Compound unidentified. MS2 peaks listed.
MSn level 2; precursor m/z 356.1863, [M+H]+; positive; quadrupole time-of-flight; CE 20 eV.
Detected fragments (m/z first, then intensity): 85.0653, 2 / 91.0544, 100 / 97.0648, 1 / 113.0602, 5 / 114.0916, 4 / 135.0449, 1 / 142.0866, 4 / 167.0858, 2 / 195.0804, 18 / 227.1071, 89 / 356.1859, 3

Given [M+H]+, one obtains M = 356.1863 - 1.0073 = 355.1790 Da.
Of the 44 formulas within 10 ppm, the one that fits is C21H25NO4 (+1.9 ppm, RDBE 10).
Product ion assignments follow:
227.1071 C15H15O2+, loss of C6H11NO2
195.0804 C14H11O+, loss of C7H15NO3
142.0866 C7H12NO2+, loss of C14H14O2
114.0916 C6H12NO+, loss of C15H14O3
113.0602 C6H9O2+, loss of C15H17NO2
91.0544 C7H7+, loss of C14H19NO4; benzyl/tropylium
Substructure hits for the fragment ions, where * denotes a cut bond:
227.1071 *Cc1ccc(OCc2ccccc2)c(OC)c1
195.0804 *Cc1ccc(OCc2ccccc2)c(*)c1
142.0866 *CNC(=O)C1CCOCC1
113.0602 *C(=O)C1CCOCC1
Hence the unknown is COc1cc(CNC(=O)C2CCOCC2)ccc1OCc1ccccc1, corresponding to C21H25NO4.
